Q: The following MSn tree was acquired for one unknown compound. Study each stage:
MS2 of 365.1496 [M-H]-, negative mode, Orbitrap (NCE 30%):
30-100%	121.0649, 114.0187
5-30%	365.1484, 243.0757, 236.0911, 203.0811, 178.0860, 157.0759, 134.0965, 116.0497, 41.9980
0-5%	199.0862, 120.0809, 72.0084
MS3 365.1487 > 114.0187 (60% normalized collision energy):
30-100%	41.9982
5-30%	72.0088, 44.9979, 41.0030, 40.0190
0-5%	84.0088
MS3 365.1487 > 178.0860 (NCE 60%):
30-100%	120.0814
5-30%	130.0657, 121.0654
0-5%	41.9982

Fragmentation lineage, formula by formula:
C21H21N2O4- -(C17H17NO)-> C4H4NO3-
C21H21N2O4- -(C11H9NO2)-> C10H12NO2-
FORMULA	C21H22N2O4
SMILES	Cc1ccc(C)c(OCC(=O)NC(Cc2c[nH]c3ccccc23)C(=O)O)c1
